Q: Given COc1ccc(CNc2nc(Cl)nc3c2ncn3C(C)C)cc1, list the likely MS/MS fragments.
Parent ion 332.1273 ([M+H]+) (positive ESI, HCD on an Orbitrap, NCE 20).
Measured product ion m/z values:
m/e: 121.0648 182.0229 224.0697 290.0804 332.1273
rel_int: 27 14 100 2 12
label: [C8H9O+] [C6H5ClN5+] [C9H11ClN5+] [C13H13ClN5O+] [C16H19ClN5O+]
